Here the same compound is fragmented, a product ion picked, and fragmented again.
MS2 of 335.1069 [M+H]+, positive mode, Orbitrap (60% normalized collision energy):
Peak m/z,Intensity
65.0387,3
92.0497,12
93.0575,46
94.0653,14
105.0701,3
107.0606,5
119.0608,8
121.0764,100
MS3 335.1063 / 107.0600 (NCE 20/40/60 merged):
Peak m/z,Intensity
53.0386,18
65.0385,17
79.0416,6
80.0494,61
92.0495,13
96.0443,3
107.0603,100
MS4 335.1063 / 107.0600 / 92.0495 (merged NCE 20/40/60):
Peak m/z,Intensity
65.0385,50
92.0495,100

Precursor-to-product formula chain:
C16H19N2O4S+, minus C10H12O4S gives C6H7N2+, minus HN gives C6H6N+
Formula	C16H18N2O4S
Smiles	CCc1ccccc1S(=O)(=O)N(CC(=O)O)Cc1cccnc1
